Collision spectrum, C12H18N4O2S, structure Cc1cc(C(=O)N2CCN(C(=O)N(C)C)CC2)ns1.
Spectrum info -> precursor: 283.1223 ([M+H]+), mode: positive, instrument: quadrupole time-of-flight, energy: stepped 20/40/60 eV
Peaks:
69.974 / 2
70.995 / 7
72.044 / 50 C3H6NO+
98.006 / 36 C4H4NS+
126.001 / 100 C5H4NOS+
238.065 / 80 C10H12N3O2S+
240.061 / 5
283.122 / 22 C12H19N4O2S+
Ion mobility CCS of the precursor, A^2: 159.2
